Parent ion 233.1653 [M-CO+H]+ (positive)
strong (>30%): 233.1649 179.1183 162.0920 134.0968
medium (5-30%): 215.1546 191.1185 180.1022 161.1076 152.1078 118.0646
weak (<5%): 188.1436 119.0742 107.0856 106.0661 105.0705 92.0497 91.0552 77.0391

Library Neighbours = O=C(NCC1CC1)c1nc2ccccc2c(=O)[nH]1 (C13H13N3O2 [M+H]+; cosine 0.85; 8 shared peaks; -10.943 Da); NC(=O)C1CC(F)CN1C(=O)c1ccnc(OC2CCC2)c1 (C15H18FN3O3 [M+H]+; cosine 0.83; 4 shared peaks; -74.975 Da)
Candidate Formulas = C15H20N2O2 (+1.8 ppm), C10H21ClN6 (+5.1 ppm), C8H17FN8O (+7.7 ppm); 8 CHNOPSFCl formulas within 10 ppm
Formula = C15H20N2O2
Fragments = 215.1546 C14H19N2+; 191.1185 C11H15N2O+; 179.1183 C10H15N2O+; 162.0920 C10H12NO+; 161.1076 C10H13N2+; 152.1078 C9H14NO+; 134.0968 C9H12N+; 118.0646 C8H8N+
Diagnostic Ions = 91.0552 = benzyl/tropylium
Groups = amide; primary amine; benzene ring
Name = N-[(1R,2R)-1-amino-2,3-dihydro-1H-inden-2-yl]-2-(cyclopropylmethoxy)acetamide
Smiles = NC1c2ccccc2CC1NC(=O)COCC1CC1
Instrument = Bruker timsTOF Pro 2
Collision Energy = 20/40/60 eV combined
Ccs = 161.7
